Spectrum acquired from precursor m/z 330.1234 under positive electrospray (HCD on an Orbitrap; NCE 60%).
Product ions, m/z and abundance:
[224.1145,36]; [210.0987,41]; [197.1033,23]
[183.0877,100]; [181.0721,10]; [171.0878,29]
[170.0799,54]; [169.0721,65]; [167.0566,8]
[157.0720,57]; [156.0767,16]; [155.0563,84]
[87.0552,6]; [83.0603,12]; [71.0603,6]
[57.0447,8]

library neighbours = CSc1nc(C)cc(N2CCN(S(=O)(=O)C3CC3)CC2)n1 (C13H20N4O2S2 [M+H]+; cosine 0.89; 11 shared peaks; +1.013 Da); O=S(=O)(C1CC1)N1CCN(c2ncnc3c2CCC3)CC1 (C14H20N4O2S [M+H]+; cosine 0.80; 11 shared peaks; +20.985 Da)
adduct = [M+H]+
neutral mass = 329.1158
formula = C12H19N5O4S
fragments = 224.1145 C9H14N5O2+; 210.0987 C8H12N5O2+; 183.0877 C7H11N4O2+; 171.0878 C6H11N4O2+; 170.0799 C6H10N4O2+; 169.0721 C6H9N4O2+; 157.0720 C5H9N4O2+; 155.0563 C5H7N4O2+
smiles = COc1nc(OC)nc(N2CCN(S(=O)(=O)C3CC3)CC2)n1
